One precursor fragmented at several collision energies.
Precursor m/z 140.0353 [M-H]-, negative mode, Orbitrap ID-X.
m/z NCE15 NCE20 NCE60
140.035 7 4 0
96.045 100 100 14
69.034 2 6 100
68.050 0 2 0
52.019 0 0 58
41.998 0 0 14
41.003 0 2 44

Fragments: 96.045 C5H6NO-, 52.019 C3H2N-
Formula: C6H7NO3
Name: 4-ETHYL-1,3-OXAZOLE-5-CARBOXYLIC ACID
Smiles: CCc1ncoc1C(=O)O
